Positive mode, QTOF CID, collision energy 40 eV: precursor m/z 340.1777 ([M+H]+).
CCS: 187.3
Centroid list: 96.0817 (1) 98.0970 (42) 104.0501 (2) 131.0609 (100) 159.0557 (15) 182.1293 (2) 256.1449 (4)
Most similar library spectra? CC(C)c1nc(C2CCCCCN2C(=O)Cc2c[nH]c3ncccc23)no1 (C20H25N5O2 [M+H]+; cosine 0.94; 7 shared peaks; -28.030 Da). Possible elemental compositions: C9H23FN9O2P (+2.3 ppm), C18H21N5O2 (+2.6 ppm), C12H26ClN5O4 (+9.1 ppm), C16H20F3N5 (+9.9 ppm); 33 CHNOPSFCl formulas within 10 ppm. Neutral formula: C18H21N5O2. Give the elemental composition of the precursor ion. C18H22N5O2+. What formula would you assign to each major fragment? 256.1449 C15H18N3O+, 159.0557 C9H7N2O+, 131.0609 C8H7N2+, 98.0970 C6H12N+. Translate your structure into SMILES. C1CCC(c2noc(C)n2)N(C(=O)Cc2c[nH]c3ncccc23)CC1.
